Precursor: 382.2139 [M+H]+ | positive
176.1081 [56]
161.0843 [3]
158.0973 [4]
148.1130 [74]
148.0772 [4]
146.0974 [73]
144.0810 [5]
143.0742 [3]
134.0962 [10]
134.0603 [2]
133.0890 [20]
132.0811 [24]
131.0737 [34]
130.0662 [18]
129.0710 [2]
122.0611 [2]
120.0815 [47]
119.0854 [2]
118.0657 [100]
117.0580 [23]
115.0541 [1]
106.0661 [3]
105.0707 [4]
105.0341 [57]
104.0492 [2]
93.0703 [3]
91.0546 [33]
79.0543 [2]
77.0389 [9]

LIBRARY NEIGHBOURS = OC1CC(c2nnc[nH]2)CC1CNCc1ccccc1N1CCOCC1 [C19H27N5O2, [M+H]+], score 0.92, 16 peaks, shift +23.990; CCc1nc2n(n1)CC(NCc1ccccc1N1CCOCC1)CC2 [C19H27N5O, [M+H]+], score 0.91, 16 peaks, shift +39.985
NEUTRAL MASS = 381.2052
FORMULA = C22H27N3O3
FRAGMENTS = 176.1081 C11H14NO+; 148.1130 C10H14N+; 146.0974 C10H12N+; 131.0737 C9H9N+; 120.0815 C8H10N+; 118.0657 C8H8N+; 105.0341 C7H5O+; 91.0546 C7H7+
DIAGNOSTIC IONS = 105.0341 = benzoyl, 91.0546 = benzyl/tropylium
SMILES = CN(Cc1ccccc1N1CCOCC1)C(=O)CCNC(=O)c1ccccc1
INSTRUMENT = Bruker timsTOF Pro 2
COLLISION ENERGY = 60 eV
CCS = 183.7
